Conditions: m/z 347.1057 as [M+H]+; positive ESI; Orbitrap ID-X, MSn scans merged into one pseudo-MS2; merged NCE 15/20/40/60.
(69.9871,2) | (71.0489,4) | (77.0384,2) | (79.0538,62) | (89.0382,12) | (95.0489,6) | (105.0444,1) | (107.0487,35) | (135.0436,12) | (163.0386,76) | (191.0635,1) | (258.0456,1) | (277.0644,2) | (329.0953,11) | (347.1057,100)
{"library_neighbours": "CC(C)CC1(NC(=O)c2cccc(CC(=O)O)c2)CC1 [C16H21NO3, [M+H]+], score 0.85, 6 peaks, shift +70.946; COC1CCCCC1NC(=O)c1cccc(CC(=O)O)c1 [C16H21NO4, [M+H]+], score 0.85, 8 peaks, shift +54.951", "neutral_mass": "346.0987", "candidate_formulas": "C15H20F2N2OS2 (-0.3 ppm), C17H18N2O4S (-0.9 ppm), C13H21ClF2O6 (-3.0 ppm), C16H21F2O2PS (+4.7 ppm); 49 CHNOPSFCl formulas within 5 ppm", "formula": "C17H18N2O4S", "fragments": "329.0953 C17H17N2O3S+, 163.0386 C9H7O3+, 135.0436 C8H7O2+, 107.0487 C7H7O+, 89.0382 C7H5+, 79.0538 C6H7+, 71.0489 C4H7O+", "smiles": "O=C(O)Cc1cccc(C(=O)Nc2ncc(CC3CCCO3)s2)c1"}
